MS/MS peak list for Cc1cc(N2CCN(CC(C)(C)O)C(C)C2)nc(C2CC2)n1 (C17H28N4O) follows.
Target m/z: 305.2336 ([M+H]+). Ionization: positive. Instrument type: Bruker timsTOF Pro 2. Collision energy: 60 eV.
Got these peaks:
S, above 30% of base peak: 133.077 [C8H9N2+]	162.103 [C9H12N3+]	176.119 [C10H14N3+]
M, 5-30%: 135.092 [C8H11N2+]	148.088 [C8H10N3+]	149.108	150.105 [C8H12N3+]	163.111	174.103 [C10H12N3+]	190.135 [C11H16N3+]
